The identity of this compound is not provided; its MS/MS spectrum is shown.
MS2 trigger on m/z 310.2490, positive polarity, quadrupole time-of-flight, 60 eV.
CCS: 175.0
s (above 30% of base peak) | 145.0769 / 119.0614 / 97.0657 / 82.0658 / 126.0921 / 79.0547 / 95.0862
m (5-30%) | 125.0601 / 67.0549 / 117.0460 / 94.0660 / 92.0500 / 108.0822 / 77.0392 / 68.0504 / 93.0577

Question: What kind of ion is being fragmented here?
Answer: [M+H]+
Question: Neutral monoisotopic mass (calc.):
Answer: 309.2416
Question: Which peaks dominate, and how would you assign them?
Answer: 145.0769 C9H9N2+, 119.0614 C7H7N2+, 97.0657 C6H9O+
Question: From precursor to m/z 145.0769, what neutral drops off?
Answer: C8H23NO2
Question: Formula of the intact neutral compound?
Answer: C17H31N3O2
Question: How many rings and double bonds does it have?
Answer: 4
Question: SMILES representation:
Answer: CN(C)C1(CNC(=O)C23CNCC2CCOC3)CCCCC1
